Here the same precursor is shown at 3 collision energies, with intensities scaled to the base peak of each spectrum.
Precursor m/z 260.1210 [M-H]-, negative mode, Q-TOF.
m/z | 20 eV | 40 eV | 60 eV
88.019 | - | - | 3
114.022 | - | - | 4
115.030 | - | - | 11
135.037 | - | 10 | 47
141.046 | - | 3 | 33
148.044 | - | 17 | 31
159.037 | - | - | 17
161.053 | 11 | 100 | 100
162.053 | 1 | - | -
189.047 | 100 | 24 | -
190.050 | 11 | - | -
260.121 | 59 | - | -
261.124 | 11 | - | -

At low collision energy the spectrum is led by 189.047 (C10H6FN2O-); at high energy, 161.053 (C9H6FN2-) takes over.
What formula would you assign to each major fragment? 189.047 C10H6FN2O-; 161.053 C9H6FN2-; 148.044 C8H5FN2-; 141.046 C9H5N2-; 135.037 C7H4FN2-; 115.030 C7H3N2-. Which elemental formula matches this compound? C14H16FN3O. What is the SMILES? c1cc(F)c2nc(CCC(=O)N3CCCC3)[nH]c2c1.
